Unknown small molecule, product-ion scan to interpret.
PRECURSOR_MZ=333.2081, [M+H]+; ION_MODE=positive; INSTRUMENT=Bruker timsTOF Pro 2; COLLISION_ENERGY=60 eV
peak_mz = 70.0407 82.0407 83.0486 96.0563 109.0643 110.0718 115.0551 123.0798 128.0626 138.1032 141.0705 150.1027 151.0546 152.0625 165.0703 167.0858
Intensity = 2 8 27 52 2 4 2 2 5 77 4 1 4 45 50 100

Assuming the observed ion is [M+H]+, M is 333.2081 - 1.0073 = 332.2008 Da.
Mass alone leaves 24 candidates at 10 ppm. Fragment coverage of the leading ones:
C18H25FN4O -1.3 ppm, 86%
C21H24N4 +2.2 ppm, 100%
C11H22F2N10 +3.4 ppm, 99%
C13H28N6O2S +4.1 ppm, 72%
C18H28N4S -8.0 ppm, 86%
C21H24N4 accounts for the largest share of fragment intensity and is selected (+2.2 ppm, RDBE 12).
Here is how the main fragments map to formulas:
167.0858 C13H11+, loss of C8H14N4
165.0703 C13H9+, loss of C8H16N4
152.0625 C12H8+, loss of C9H17N4
151.0546 C12H7+, loss of C9H18N4
138.1032 C7H12N3+, loss of C14H13N
110.0718 C5H8N3+, loss of C16H17N
96.0563 C4H6N3+, loss of C17H19N
83.0486 C3H5N3+, loss of C18H20N
82.0407 C3H4N3+, loss of C18H21N
Here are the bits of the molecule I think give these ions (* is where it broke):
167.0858 *Cc1ccc(-c2ccccc2)cc1
165.0703 *Cc1ccc(-c2ccccc2)cc1
152.0625 *c1ccc(-c2ccccc2)cc1
151.0546 *c1ccc(-c2ccccc2)cc1
Compound: C1CCc2nnc(CNCc3ccc(-c4ccccc4)cc3)n2CC1; Formula: C21H24N4
